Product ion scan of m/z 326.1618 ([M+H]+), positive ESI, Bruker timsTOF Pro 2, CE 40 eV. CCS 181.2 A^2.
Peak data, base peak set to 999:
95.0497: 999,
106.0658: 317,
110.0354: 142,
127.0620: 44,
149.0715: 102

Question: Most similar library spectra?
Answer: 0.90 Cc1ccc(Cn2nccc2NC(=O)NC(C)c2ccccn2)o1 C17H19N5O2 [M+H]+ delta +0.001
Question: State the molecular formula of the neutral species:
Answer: C17H19N5O2
Question: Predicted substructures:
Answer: urea, pyridine, furan, pyrazole
Question: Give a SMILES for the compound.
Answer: C(C)(NC(=O)Nc1ccnn1Cc1ccc(C)o1)c1cccnc1
Question: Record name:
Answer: 3-{1-[(5-methylfuran-2-yl)methyl]-1H-pyrazol-5-yl}-1-[1-(pyridin-3-yl)ethyl]urea
